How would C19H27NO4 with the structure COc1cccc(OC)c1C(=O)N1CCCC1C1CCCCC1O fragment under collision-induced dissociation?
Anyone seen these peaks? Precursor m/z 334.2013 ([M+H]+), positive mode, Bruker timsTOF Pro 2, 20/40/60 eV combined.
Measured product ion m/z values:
tall (above 30% of base peak): [165.0552]
medium (5-30%): [150.0317 / 334.2020 / 122.0367 / 316.1916 / 107.0130]
short (below 5%): [77.0389 / 152.1438]
Collision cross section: 174.9
